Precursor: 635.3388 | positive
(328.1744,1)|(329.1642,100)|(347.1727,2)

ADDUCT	[2M+Na]+
FORMULA	C17H23FN2O2
PRECURSOR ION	C34H46F2N4NaO4+
INSTRUMENT	Bruker timsTOF Pro 2
COLLISION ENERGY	20 eV
CCS	254.4
